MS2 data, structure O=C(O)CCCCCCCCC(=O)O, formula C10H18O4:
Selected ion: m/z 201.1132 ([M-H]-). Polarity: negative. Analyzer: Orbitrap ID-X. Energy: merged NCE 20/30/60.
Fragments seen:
strong (>30%): 201.1124 [C10H17O4-] 183.1019 [C10H15O3-] 139.1123 [C9H15O-]
medium (5-30%): 111.0810 [C7H11O-] 57.0341 [C3H5O-]
